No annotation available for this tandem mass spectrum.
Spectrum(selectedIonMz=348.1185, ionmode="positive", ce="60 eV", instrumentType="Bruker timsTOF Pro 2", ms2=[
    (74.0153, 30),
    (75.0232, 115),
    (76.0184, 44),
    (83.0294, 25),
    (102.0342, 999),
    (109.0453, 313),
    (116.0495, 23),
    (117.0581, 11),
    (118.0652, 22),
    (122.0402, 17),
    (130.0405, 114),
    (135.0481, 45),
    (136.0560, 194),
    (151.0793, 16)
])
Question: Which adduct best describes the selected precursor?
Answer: [M+H]+
Question: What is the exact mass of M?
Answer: 347.1104
Question: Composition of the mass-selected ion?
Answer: C17H19FN3O2S+
Question: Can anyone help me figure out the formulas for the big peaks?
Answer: 136.0560 C8H7FN+, 109.0453 C7H6F+, 102.0342 C7H4N+
Question: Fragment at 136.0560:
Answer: C8H7FN+
Question: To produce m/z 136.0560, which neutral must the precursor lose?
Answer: C9H12N2O2S
Question: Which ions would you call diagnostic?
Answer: 109.0453 = fluorobenzyl
Question: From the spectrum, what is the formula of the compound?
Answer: C17H18FN3O2S
Question: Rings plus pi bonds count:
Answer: 10
Question: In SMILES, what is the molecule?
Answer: CN(C)C(CNS(=O)(=O)c1cccc(C#N)c1)c1cccc(F)c1
Question: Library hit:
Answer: 3-cyano-N-[2-(dimethylamino)-2-(3-fluorophenyl)ethyl]benzene-1-sulfonamide
